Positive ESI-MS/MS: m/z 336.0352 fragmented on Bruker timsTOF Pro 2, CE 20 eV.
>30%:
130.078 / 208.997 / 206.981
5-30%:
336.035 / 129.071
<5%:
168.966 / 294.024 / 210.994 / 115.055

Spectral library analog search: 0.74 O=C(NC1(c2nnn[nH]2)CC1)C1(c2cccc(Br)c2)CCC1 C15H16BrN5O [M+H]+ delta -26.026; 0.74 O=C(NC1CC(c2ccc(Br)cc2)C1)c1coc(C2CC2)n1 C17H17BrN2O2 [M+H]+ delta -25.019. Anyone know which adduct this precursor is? [M+H]+. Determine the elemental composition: C14H14BrN3O2. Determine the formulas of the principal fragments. 208.997 C10H10Br+, 206.981 C10H8Br+, 130.078 C10H10+, 129.071 C10H9+. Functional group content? amide, benzene ring, aryl bromide. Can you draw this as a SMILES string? Cc1nc(C(=O)N2CC(Cc3ccc(Br)cc3)C2)no1.
